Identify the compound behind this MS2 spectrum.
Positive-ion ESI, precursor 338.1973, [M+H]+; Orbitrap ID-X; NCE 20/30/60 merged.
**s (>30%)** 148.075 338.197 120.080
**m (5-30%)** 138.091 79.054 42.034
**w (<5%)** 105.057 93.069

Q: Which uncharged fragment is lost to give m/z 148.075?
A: C10H14N4
Q: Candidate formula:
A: C19H23N5O
Q: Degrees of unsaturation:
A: 11
Q: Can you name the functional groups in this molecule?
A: amide, aniline nitrogen, benzene ring, pyrrolidine, pyrimidine
Q: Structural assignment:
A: CN(C)c1cccc(C(=O)N2CC3CN(c4ncccn4)CC3C2)c1
